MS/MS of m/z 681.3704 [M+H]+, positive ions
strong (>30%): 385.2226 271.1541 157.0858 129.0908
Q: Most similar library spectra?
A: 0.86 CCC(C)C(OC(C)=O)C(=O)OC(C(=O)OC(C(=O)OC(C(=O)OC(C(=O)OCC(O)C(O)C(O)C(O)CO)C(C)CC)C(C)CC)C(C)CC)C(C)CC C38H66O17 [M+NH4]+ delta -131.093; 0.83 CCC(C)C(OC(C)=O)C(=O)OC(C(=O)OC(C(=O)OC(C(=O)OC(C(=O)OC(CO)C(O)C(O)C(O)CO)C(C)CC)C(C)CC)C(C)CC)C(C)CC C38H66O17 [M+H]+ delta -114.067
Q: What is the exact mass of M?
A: 680.3619
Q: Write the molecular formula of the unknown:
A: C32H56O15
Q: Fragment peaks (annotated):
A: 385.2226 C20H33O7+, 271.1541 C14H23O5+, 157.0858 C8H13O3+, 129.0908 C7H13O2+
Q: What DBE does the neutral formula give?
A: 5
Q: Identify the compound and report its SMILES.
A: CCC(C)C(OC(C)=O)C(=O)OC(C(=O)OC(C(=O)OC(C(=O)OCC(O)C(O)C(O)C(O)CO)C(C)CC)C(C)CC)C(C)CC
Q: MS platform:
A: Orbitrap ID-X
Q: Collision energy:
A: NCE 15%
